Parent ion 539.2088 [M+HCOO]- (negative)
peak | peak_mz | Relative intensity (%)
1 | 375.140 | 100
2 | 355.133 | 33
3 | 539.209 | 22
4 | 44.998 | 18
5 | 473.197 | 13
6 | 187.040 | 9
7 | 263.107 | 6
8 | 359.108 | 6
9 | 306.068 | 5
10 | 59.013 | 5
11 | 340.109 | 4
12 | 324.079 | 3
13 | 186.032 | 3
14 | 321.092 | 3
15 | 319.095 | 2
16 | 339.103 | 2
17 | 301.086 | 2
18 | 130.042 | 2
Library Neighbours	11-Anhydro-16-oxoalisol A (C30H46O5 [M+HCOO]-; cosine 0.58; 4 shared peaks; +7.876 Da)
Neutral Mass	494.2116
Formula	C26H32F2O7
Fragments	473.197 C26H30FO7-, 59.013 C2H3O2-, 44.998 CHO2-
Name	fluocinonide
Smiles	CC(=O)OCC(=O)C12OC(C)(C)OC1CC1C3CC(F)C4=CC(=O)C=CC4(C)C3(F)C(O)CC12C
Instrument	Orbitrap ID-X, MSn scans merged into one pseudo-MS2
Collision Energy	stepped or merged NCE 20/30/40/60
